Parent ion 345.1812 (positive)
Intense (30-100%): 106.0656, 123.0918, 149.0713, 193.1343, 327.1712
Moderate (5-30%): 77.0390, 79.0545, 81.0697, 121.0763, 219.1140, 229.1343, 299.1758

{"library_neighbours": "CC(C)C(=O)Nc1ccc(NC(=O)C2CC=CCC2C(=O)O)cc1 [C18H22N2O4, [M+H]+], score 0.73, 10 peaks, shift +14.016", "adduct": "[M+H]+", "candidate_formulas": "C19H24N2O4 (+0.9 ppm), C13H29ClN2O6 (+7.3 ppm), C15H20N8O2 (+8.7 ppm); 51 CHNOPSFCl formulas within 10 ppm", "formula": "C19H24N2O4", "neutral_losses": "H2O (water) to 327.1712", "smiles": "CCCC(=O)Nc1cccc(NC(=O)C2CC=CCC2C(=O)O)c1C", "instrument": "Bruker timsTOF Pro 2", "collision_energy": "stepped 20/40/60 eV", "ccs": "187.5"}
